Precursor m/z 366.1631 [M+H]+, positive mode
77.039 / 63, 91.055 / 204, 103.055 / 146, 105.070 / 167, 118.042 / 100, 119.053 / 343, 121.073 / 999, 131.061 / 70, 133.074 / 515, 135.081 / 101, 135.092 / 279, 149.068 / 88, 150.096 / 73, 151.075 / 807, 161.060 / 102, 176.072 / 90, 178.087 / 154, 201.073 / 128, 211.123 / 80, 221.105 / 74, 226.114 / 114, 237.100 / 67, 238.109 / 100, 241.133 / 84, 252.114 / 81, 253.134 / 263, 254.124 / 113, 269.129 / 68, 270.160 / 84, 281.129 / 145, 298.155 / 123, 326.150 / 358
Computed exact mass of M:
365.1551
Formula:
C18H21F2N3O3
Substructure-indicative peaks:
91.055 = benzyl/tropylium
Annotated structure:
C1Cc2[nH]ncc2C(C(=O)NCCc2ccc(OC)c(OC(F)F)c2)C1
Instrument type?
Bruker timsTOF Pro 2
Energy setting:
40 eV
Collision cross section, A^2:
175.1
